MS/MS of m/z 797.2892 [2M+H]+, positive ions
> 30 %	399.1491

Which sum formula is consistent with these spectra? C20H22N4O3S. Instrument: Bruker timsTOF Pro 2. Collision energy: 20 eV. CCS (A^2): 259.1.
